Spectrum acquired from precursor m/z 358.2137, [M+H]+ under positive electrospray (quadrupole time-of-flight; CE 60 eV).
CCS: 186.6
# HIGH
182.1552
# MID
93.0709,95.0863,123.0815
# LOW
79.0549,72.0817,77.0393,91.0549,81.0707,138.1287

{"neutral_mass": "357.2052", "precursor_ion": "C20H28N3O3+", "fragments": "182.1552 C11H20NO+; 95.0863 C7H11+; 93.0709 C7H9+", "diagnostic_ions": "77.0393 = phenyl", "formula": "C20H27N3O3", "rdbe": "9", "groups": "amide, lactam, tertiary amine, benzene ring, piperidine", "name": "4-(2-{9-oxa-2-azaspiro[5.5]undecan-2-yl}propanoyl)-1,2,3,4-tetrahydroquinoxalin-2-one", "smiles": "c12ccccc1NC(=O)CN2C(=O)C(C)N1CCCC2(CCOCC2)C1"}
